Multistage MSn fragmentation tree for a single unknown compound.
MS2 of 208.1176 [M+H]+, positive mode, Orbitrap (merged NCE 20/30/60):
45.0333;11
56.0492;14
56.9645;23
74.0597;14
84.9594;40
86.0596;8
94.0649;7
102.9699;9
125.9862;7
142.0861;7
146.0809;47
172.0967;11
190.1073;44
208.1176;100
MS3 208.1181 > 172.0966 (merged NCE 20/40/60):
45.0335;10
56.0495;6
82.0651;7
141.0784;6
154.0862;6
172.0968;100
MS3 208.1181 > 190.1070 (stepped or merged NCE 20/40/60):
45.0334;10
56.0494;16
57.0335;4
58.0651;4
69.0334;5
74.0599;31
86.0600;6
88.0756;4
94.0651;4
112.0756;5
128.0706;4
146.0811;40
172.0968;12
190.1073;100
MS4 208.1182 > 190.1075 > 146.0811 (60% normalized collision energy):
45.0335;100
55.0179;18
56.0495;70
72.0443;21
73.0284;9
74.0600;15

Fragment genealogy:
C8H18NO5+ -(H4O2)-> C8H14NO3+
C8H18NO5+ -(H2O)-> C8H16NO4+ -(C2H4O)-> C6H12NO3+
Question: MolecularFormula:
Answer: C8H17NO5
Question: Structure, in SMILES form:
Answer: OCCN1CC(O)C(O)C(O)C1CO
Question: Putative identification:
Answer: Miglitol
